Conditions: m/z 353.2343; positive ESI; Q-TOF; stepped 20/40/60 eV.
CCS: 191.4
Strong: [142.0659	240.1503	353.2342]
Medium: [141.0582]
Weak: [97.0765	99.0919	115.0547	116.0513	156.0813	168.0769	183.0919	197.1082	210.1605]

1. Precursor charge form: [M+H]+
2. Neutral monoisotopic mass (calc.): 352.2263
3. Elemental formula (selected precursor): C21H29N4O+
4. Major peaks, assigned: 240.1503 C15H18N3+; 142.0659 C10H8N+; 141.0582 C10H7N+
5. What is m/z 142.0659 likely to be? C10H8N+
6. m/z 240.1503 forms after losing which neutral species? C6H11NO
7. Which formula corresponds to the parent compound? C21H28N4O
8. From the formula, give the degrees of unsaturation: 10
9. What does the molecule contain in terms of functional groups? amide; tertiary amine; benzene ring; pyridine; piperidine; piperazine
10. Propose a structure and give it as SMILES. O=C(CN1CCN(Cc2ccc3ncccc3c2)CC1)N1CCCCC1
